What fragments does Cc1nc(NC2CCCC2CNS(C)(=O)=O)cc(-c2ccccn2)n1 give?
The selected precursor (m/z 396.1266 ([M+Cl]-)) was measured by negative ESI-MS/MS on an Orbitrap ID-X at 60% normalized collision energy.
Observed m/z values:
s (above 30% of base peak): m/z 78.9856; 93.9963; 185.0827; 282.1718
